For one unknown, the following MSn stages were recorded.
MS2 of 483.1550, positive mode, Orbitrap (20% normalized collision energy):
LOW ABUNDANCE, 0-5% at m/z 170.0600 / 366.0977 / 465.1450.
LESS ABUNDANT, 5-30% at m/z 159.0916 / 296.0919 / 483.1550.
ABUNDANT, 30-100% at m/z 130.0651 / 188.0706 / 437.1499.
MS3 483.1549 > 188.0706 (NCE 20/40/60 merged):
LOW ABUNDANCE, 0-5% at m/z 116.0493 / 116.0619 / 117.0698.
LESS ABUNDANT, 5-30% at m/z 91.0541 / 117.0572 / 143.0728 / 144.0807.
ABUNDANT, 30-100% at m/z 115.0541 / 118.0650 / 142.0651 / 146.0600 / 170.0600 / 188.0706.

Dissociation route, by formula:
C28H23N2O6+ -(C17H13NO4)-> C11H10NO2+
Adduct	[M+H]+
Formula	C28H22N2O6
Class	Neoflavonoids / Neoflavones
Smiles	O=C(COc1ccc2c(-c3ccccc3)cc(=O)oc2c1)NC(Cc1c[nH]c2ccccc12)C(=O)O
